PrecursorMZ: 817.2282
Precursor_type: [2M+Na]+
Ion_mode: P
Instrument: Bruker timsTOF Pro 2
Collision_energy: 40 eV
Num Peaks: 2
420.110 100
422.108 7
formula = C21H20ClN3O3
smiles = CC1(O)CCCN(C(=O)c2ccccc2-c2nc(-c3cccc(Cl)c3)no2)C1
